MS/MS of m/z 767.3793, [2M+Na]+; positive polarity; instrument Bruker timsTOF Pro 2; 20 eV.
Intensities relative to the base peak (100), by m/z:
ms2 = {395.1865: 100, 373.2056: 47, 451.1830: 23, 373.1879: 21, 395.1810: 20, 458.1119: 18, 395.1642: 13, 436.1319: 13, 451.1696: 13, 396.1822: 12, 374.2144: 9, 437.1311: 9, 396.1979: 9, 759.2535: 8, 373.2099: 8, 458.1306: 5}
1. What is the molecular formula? C20H25FN4O2
